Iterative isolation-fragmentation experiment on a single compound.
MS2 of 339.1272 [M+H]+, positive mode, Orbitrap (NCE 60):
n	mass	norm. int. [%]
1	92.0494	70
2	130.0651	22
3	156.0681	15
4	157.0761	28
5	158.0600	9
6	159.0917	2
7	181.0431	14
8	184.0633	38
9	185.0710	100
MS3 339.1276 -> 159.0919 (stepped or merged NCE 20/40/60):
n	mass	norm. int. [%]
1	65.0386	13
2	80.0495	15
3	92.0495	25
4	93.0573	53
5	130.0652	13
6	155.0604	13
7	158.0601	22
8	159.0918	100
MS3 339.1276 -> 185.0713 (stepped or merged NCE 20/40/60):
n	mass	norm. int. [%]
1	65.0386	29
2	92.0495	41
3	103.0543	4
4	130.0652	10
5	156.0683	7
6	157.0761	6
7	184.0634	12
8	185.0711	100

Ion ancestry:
C18H19N4OS+ -(C8H8N2OS)-> C10H11N2+
C18H19N4OS+ -(C7H10N2S)-> C11H9N2O+
Formula	C18H18N4OS
Smiles	c1cc(C(=O)Nc2nc3c(s2)CCCC3)n(Cc2ccncc2)c1
